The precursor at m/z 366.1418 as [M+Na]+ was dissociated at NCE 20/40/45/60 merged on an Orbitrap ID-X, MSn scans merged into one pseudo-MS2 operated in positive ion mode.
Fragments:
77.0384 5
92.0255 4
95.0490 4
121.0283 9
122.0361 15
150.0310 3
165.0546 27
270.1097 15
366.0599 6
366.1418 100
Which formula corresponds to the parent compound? C18H21N3O4. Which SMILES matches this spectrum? COc1cccc(C(=O)N2CCCC(Oc3cccnn3)C2)c1OC.
